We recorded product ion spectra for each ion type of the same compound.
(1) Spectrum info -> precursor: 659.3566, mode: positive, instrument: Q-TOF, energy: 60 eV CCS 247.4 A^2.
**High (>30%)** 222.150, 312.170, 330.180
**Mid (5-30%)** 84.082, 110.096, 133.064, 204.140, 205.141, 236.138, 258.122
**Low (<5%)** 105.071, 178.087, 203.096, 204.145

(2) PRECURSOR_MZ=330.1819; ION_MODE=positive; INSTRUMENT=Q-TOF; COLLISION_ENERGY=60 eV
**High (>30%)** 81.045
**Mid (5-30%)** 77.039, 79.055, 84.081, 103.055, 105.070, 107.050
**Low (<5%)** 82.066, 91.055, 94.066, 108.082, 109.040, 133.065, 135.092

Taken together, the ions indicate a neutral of 329.1747 from 659.3566 as [2M+H]+; 329.1746 from 330.1819 as [M+H]+.
Formula: C18H23N3O3
Fragments: from the [M+H]+ precursor, 105.070 C8H9+, 84.081 C5H10N+, 81.045 C4H5N2+, 79.055 C6H7+, 77.039 C6H5+
Smiles: c1cccc(OCC2CN(C(=O)Cc3ccn[nH]3)CC(C)(C)O2)c1
